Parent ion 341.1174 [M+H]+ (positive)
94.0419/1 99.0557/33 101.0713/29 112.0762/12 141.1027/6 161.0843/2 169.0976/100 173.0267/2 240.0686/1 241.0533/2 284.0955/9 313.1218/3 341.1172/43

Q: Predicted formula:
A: C15H20N2O5S
Q: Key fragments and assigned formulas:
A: 169.0976 C8H13N2O2+; 101.0713 C4H9N2O+; 99.0557 C4H7N2O+
Q: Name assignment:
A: 4-[4-(4-methanesulfonylphenoxy)butanoyl]piperazin-2-one
Q: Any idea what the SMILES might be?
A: CS(=O)(=O)c1ccc(OCCCC(=O)N2CCNC(=O)C2)cc1
Q: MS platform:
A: Bruker timsTOF Pro 2
Q: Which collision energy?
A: stepped 20/40/60 eV
Q: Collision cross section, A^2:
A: 162.8
